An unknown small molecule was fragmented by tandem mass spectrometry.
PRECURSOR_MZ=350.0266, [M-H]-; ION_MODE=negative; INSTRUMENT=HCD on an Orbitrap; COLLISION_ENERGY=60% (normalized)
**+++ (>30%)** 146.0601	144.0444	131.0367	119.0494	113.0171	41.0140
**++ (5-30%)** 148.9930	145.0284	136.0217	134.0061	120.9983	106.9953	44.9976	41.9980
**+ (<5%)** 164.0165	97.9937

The [M-H]- assignment implies a neutral mass of 350.0266 + 1.0073 = 351.0339 Da.
Within 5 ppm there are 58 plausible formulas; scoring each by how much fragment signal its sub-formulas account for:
C9H14ClN7O2S2 0.0 ppm, 100%
C11H11F2N3O6S +0.6 ppm, 100%
C14H13N3O4S2 -2.5 ppm, 100%
Tie-break: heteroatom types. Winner C14H13N3O4S2 (-2.5 ppm, RDBE 10); runner-up C9H14ClN7O2S2 needs more element kinds.
Interpreting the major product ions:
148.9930 C7H3NOS-, loss of C7H9N2O3S
146.0601 C9H8NO-, loss of C5H4N2O3S2
131.0367 C8H5NO-, loss of C6H7N2O3S2
120.9983 C6H3NS-, loss of C8H9N2O4S
119.0494 C8H7O-, loss of C6H5N3O3S2
113.0171 C4H5N2S-, loss of C10H7NO4S
41.9980 CNO-, loss of C13H12N2O3S2; cyanate
Observed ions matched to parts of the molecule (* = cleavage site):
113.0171 *Nc1ncc(C)s1
Best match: meloxicam (C14H13N3O4S2), SMILES Cc1cnc(NC(=O)C2=C(O)c3ccccc3S(=O)(=O)N2C)s1
Which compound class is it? Organoheterocyclic compounds > Benzothiazines
